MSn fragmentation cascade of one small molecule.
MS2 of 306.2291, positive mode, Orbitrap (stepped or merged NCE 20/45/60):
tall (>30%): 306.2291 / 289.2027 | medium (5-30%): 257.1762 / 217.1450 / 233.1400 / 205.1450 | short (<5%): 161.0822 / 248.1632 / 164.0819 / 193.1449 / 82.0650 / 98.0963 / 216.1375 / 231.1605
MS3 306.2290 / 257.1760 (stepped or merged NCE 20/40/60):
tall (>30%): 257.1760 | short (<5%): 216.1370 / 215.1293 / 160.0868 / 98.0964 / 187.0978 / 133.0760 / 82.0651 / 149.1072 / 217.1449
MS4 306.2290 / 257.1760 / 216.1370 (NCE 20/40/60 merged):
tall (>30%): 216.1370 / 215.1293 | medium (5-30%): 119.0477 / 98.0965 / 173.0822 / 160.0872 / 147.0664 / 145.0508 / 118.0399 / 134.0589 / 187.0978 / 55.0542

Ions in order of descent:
C16H28N5O+, minus CH7NO gives C15H21N4+, minus C3H5 gives C12H16N4+
Adduct: [M+H]+
Anyone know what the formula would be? C16H27N5O
Annotated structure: COC1CC(CN)N(c2cc(N3CCC(C)CC3)ncn2)C1
